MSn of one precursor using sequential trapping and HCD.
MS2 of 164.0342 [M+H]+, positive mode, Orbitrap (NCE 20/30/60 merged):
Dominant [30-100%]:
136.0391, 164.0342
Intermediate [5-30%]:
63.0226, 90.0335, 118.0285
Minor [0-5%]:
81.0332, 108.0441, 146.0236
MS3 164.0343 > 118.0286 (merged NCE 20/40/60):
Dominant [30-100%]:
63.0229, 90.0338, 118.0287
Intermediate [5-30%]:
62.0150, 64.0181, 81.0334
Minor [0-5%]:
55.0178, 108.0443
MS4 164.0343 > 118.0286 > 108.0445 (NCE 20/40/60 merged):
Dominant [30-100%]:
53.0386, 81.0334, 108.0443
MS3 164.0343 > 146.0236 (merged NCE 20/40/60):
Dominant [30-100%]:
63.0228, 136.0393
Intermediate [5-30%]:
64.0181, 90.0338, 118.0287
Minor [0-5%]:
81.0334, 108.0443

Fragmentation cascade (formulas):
C8H6NO3+ -(CH2O2)-> C7H4NO+
C8H6NO3+ -(H2O)-> C8H4NO2+
{"formula": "C8H5NO3", "smiles": "O=C(O)c1nccc2occc12"}
